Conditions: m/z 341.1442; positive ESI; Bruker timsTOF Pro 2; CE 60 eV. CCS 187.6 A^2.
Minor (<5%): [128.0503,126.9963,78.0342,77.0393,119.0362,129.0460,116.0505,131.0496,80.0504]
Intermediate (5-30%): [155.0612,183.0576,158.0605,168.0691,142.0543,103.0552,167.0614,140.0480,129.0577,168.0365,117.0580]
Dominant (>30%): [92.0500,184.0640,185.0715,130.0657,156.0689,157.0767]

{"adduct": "[M+H]+", "formula": "C18H20N4OS", "smiles": "CC(C)(C)c1cnc(NC(=O)c2cccn2Cc2ccncc2)s1"}
